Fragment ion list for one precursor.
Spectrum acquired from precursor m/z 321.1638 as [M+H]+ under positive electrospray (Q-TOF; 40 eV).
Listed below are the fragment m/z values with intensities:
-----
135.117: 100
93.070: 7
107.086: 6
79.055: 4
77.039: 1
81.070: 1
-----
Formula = C17H24N2O2S
Name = N-(adamantan-1-yl)-2-{[(5-methyl-1,2-oxazol-3-yl)methyl]sulfanyl}acetamide
Smiles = Cc1cc(CSCC(=O)NC23CC4CC(CC(C4)C2)C3)no1
